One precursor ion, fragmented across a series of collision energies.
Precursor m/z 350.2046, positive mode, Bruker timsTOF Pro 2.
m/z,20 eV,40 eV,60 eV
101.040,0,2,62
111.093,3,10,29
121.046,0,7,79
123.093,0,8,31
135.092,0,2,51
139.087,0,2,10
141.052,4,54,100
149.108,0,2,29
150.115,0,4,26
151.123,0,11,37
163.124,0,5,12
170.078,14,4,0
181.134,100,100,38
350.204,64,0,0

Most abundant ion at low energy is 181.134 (C10H17N2O+); at high energy it is 141.052 (C8H7F2+).
- How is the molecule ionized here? [M+H]+
- Candidate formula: C19H25F2N3O
- Structure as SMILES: Cc1nn(C)c(C)c1C1OCCC1CNC(C)c1cc(F)ccc1F
